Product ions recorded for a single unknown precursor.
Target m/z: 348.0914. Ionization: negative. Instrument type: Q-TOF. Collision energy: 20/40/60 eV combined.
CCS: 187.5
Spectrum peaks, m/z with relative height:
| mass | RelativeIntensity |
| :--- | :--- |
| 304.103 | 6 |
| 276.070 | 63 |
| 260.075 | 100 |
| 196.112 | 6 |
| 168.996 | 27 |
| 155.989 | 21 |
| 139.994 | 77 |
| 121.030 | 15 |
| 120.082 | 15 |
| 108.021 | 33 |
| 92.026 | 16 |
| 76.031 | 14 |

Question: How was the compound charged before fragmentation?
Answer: [M-H]-
Question: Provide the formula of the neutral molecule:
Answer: C17H19NO5S
Question: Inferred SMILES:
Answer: O=S(=O)(c1ccc(OCC)c(C(=O)O)c1)N(CC)c1ccccc1
